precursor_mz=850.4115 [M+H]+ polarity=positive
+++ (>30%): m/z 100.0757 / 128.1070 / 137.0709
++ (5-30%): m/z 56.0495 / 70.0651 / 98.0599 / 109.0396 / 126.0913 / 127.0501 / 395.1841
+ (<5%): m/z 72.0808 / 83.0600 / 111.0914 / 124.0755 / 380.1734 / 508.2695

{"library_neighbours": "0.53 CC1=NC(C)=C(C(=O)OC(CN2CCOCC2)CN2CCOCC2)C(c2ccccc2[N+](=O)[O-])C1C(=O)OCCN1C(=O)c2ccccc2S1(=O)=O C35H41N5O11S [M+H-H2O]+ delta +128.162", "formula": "C42H51N13O7", "rdbe": "24", "groups": "amide; methoxy; tertiary amine; benzene ring; morpholine; imidazole; pyrazole", "smiles": "CCn1nc(C)cc1C(=O)Nc1nc2cc(C(N)=O)cc(OC)c2n1CC=CCn1c(NC(=O)c2cc(C)nn2CC)nc2cc(C(N)=O)cc(OCCCN3CCOCC3)c21", "name": "diABZI STING agonist-1", "instrument": "Orbitrap ID-X, MSn scans merged into one pseudo-MS2", "collision_energy": "merged NCE 20/30/40/60"}
